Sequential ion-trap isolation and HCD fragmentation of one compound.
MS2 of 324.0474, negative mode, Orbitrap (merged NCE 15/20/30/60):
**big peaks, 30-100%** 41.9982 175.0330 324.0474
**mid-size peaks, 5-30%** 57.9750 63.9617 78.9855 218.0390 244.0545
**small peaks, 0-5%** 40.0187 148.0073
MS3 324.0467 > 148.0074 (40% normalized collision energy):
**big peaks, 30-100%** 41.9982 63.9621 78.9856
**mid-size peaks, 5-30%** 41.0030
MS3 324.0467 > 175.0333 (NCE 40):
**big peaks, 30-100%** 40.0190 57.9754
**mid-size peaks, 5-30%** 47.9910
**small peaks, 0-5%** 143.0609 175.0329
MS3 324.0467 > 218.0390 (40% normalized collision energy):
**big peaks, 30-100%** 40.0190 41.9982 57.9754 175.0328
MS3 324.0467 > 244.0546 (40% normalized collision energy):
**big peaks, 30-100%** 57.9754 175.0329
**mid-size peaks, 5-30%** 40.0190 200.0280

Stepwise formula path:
C13H14N3O3S2- -(C9H8N2S)-> C4H6NO3S-
C13H14N3O3S2- -(C4H7NO3S)-> C9H7N2S-
C13H14N3O3S2- -(C3H6O2S)-> C10H8N3OS-
C13H14N3O3S2- -(CH4O2S)-> C12H10N3OS-
{"adduct": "[M-H]-", "formula": "C13H15N3O3S2", "smiles": "O=C(NCCS(C)(=O)=O)Nc1cc(-c2ccccc2)ns1"}
